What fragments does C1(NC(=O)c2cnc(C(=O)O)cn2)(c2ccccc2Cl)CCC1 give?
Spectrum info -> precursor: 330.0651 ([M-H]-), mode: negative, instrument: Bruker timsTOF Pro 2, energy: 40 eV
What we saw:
m/e,I(rel) %,assignment
79.031,100,C4H3N2-
112.989,3,
121.032,4,
127.006,20,
194.073,2,
230.012,26,
258.048,4,
286.076,13,C15H13ClN3O-
